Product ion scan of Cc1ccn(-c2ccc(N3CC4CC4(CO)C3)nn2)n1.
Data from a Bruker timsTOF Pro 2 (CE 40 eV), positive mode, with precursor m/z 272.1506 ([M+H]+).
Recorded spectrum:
above 30% of base peak: [176.094,188.094,200.094,242.140]
5-30%: [77.039,79.029,132.056,133.066,159.068,212.094,214.109,254.140]
CCS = 165.2
